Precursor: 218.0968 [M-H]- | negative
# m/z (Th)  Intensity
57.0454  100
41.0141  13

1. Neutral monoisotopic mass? 219.1041
2. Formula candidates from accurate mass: C8H17N3O2S (-0.3 ppm), C8H14F5N (-2.6 ppm), C16H13N (-3.3 ppm); 4 CHNOPSFCl formulas within 5 ppm
3. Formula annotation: C8H17N3O2S
4. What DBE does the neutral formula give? 2
5. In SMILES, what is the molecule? S(CCN=C(C)N)CCC(N)C(=O)O
6. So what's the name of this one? (2S)-2-amino-4-[2-(ethanimidoylamino)ethylsulfanyl]butanoic acid
7. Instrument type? Orbitrap ID-X
8. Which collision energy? 60% (normalized)
